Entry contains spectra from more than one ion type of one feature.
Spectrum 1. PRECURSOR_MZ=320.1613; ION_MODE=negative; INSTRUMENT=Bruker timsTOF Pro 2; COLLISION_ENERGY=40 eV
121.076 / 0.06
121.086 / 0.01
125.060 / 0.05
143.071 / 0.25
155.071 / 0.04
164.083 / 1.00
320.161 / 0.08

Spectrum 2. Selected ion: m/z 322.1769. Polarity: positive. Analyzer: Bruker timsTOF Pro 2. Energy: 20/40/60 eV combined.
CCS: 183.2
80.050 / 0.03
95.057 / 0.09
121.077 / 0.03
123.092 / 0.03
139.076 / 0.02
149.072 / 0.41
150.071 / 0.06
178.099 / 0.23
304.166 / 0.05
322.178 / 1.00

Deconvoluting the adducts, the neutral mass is 321.1686 from 320.1613 as [M-H]-, 321.1696 from 322.1769 as [M+H]+.
Q: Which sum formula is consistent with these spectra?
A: C16H23N3O4
Q: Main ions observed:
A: from the [M-H]- precursor, 164.083 C8H10N3O-, 155.071 C8H11O3-, 143.071 C7H11O3-, 125.060 C7H9O2-, 121.076 C7H9N2-
Q: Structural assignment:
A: C1CC1c1cc(C(=O)NCC(C(=O)O)C2CCOCC2)nn1C
